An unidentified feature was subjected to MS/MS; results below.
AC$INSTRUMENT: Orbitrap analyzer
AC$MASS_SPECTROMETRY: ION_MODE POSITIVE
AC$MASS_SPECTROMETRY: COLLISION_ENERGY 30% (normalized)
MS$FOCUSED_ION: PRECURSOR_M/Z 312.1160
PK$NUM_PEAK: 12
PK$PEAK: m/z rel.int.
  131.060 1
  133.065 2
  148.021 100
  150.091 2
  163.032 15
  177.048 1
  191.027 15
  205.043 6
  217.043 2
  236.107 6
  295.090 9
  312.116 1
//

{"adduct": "[M+H]+", "neutral_mass": "311.1092", "precursor_ion": "C17H18N3OS+", "fragments": "295.090 C17H15N2OS+; 205.043 C10H9N2OS+; 191.027 C9H7N2OS+; 163.032 C8H7N2S+; 148.021 C8H6NS+", "neutral_losses": "H3N (ammonia) to 295.090", "formula": "C17H17N3OS", "rdbe": "11", "groups": "methoxy; benzene ring", "smiles": "COc1cccc(C2=NN(C(N)=S)C(c3ccccc3)C2)c1"}
